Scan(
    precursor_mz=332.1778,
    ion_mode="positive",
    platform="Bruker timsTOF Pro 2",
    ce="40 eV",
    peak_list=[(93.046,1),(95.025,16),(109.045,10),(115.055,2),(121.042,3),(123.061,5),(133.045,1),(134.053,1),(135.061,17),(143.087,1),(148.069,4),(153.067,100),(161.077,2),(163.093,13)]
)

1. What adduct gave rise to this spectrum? [M+H]+
2. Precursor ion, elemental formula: C18H23FN3O2+
3. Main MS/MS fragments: 163.093 C11H12F+; 153.067 C7H9N2O2+; 148.069 C10H9F+; 135.061 C9H8F+; 123.061 C8H8F+; 109.045 C7H6F+
4. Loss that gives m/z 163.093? C7H11N3O2
5. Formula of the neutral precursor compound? C18H22FN3O2
6. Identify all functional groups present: amide, methoxy, benzene ring, pyrrolidine, pyrazole, aryl fluoride
7. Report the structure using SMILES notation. c1(C2CC(C)CN2C(=O)c2ccn(CCOC)n2)ccccc1F
